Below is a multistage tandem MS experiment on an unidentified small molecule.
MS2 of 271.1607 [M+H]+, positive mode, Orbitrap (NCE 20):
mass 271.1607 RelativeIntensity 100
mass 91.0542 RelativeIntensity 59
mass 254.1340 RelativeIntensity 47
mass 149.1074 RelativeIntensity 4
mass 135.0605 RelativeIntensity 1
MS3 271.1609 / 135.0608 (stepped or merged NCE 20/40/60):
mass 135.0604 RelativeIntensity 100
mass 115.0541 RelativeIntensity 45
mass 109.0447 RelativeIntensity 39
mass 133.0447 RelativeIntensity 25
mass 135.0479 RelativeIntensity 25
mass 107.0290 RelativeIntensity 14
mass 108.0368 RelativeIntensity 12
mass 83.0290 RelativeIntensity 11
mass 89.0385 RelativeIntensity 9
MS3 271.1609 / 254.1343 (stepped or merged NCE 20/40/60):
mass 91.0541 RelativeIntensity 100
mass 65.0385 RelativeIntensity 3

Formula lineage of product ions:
C17H20FN2+, minus C8H12N2 gives C9H8F+
C17H20FN2+, minus H3N gives C17H17FN+
1. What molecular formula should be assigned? C17H19FN2
2. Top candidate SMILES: NC1CN(Cc2ccccc2)CC1c1ccc(F)cc1
